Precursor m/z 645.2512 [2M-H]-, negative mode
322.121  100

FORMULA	C17H22ClNO3
FRAGMENTS	322.121 C17H21ClNO3-
INSTRUMENT	Bruker timsTOF Pro 2
COLLISION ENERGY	40 eV
CCS	256.0
